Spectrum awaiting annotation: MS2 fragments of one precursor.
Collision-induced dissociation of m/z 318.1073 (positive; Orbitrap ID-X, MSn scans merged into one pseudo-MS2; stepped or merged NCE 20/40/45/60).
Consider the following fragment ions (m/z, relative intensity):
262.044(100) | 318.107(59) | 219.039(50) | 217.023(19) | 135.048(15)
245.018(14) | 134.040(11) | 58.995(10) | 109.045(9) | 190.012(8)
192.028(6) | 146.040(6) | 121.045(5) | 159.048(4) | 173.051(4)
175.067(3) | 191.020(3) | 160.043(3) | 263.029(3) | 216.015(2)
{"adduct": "[M+H]+", "neutral_losses": "C4H8 (butene) to 262.044", "formula": "C16H16FN3OS", "smiles": "CC(C)(C)NC(=O)c1csc2nc(-c3ccc(F)cc3)cn12"}
